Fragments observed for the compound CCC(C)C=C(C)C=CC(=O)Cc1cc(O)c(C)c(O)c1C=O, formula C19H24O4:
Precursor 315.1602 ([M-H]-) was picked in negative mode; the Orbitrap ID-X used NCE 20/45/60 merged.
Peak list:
M/Z	315.1581	137.0607	165.0555	81.0344	287.1638	297.1479	243.1745	191.0346	163.0400	119.0501	136.0529	176.0477	121.0658
norm. int.	100	24	17	7	5	4	4	4	4	3	3	3	2
ion	-	C8H9O2-	C9H9O3-	-	C18H23O3-	C19H21O3-	C17H23O-	C10H7O4-	C9H7O3-	C8H7O-	C8H8O2-	C10H8O3-	C8H9O-
